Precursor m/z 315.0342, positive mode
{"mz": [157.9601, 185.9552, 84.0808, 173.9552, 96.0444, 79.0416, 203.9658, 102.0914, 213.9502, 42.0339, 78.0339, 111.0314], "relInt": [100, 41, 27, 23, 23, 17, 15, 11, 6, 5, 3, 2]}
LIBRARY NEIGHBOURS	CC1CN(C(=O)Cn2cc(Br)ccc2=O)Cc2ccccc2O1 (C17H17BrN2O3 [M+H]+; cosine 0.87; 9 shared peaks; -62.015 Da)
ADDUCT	[M+H]+
NEUTRAL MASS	314.0266
FORMULA	C12H15BrN2O3
FRAGMENTS	185.9552 C6H5BrNO+, 173.9552 C5H5BrNO+, 157.9601 C5H5BrN+, 96.0444 C5H6NO+, 84.0808 C5H10N+
SMILES	CCC1(O)CN(C(=O)Cn2cc(Br)ccc2=O)C1
INSTRUMENT	Orbitrap ID-X
COLLISION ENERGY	60% (normalized)
